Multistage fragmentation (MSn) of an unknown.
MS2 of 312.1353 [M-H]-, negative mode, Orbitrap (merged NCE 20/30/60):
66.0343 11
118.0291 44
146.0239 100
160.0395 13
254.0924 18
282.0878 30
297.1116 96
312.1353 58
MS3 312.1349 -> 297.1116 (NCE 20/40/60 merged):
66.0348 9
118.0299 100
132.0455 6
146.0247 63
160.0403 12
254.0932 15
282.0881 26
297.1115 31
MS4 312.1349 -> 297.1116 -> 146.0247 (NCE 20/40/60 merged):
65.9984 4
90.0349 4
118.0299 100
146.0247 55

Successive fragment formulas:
C17H18N3O3- -(CH3)-> C16H15N3O3-
Formula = C17H19N3O3
Smiles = C(Cn1cccc1)NC(=O)c1cc2cc(OC)c(OC)cc2[nH]1
